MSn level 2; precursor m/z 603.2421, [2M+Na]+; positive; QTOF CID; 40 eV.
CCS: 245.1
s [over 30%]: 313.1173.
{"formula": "C15H18N2O4"}
